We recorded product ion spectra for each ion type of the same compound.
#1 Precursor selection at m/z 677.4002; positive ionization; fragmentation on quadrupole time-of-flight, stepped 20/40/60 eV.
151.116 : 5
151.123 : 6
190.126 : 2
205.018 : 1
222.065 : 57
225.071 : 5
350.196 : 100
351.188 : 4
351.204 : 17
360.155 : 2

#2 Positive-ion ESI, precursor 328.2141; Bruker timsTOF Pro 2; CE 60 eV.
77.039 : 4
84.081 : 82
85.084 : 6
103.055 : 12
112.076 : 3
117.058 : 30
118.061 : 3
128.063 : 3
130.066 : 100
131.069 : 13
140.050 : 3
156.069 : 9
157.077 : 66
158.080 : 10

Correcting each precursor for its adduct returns 327.2055 from 677.4002 as [2M+Na]+, 327.2068 from 328.2141 as [M+H]+.
Formula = C18H25N5O
Fragments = from the [2M+Na]+ precursor, 350.196 C18H25N5NaO+; 222.065 C11H9N3NaO+
Smiles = CN(C)C1CCCN(C(=O)NCc2ccccc2-n2cccn2)C1
